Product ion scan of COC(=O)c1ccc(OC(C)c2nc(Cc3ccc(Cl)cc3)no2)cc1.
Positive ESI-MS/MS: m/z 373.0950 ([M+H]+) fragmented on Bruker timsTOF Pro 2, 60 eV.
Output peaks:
Strong, 30-100%:
125.0160
Medium, 5-30%:
132.0691; 131.0612; 121.0291; 120.0215; 103.0186; 99.0001; 91.0550; 89.0392; 77.0394; 75.0237
